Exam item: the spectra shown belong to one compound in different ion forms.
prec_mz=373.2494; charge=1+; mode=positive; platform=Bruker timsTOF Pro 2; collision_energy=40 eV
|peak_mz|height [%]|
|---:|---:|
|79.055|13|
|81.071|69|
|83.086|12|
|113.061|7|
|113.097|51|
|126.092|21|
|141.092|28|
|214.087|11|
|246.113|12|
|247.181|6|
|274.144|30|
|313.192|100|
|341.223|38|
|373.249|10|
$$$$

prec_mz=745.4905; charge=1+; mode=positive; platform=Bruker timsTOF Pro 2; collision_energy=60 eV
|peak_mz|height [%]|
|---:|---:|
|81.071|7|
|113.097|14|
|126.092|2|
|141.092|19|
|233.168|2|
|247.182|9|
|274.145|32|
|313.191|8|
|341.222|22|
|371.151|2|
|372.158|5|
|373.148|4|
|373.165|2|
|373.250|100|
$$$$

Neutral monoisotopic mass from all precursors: 372.2421 from 373.2494 as [M+H]+; 372.2416 from 745.4905 as [2M+H]+.
1. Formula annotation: C22H32N2O3
2. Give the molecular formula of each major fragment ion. from the [M+H]+ precursor, 341.223 C21H29N2O2+, 313.192 C19H25N2O2+, 274.144 C16H20NO3+, 113.097 C7H13O+, 81.071 C6H9+
3. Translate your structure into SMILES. COCCC1(C(=O)Nc2ccc(C(=O)N3CCCCC3C)cc2C)CCC1
